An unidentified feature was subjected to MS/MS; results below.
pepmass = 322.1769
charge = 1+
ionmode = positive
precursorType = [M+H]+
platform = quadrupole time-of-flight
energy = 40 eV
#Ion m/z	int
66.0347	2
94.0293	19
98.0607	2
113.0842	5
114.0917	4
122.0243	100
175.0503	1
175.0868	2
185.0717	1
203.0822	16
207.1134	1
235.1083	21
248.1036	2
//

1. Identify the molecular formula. C16H23N3O4
2. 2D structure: COCC1(C(N)=O)CCCN1C(=O)c1ccnc(OC(C)C)c1
